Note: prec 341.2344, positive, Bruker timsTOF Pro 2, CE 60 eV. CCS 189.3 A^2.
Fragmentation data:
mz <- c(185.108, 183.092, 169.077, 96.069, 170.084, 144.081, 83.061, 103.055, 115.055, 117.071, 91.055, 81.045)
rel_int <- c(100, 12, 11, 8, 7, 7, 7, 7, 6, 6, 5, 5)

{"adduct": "[M+H]+", "formula": "C20H28N4O", "groups": "urea, benzene ring, imidazole", "smiles": "Cn1ccnc1CC(NC(=O)N1CC(C)(C)C1(C)C)c1ccccc1"}
